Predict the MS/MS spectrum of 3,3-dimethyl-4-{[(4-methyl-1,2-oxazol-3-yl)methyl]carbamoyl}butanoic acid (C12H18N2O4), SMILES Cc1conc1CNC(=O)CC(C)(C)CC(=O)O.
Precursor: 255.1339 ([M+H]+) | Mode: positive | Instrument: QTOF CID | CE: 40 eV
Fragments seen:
96.045 100
113.071 74
83.050 26
73.066 24
115.076 22
69.071 15
68.051 9
84.045 8
97.064 8
143.071 5
114.055 4
209.128 3
96.081 3
153.102 3
94.066 2
